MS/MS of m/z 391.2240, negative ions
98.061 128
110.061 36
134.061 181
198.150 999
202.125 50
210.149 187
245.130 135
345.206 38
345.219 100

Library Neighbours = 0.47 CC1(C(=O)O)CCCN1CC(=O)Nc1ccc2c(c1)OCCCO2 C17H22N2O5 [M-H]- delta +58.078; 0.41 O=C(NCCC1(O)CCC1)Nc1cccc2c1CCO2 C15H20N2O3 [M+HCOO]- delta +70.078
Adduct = [M+HCOO]-
Neutral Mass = 346.2256
Formula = C20H30N2O3
Smiles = CCC(C)(CCO)NC(=O)C1CCCN(C(=O)c2ccc(C)cc2)C1
Name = N-(1-hydroxy-3-methylpentan-3-yl)-1-(4-methylbenzoyl)piperidine-3-carboxamide
Instrument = Bruker timsTOF Pro 2
Collision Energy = 40 eV
Ccs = 194.0
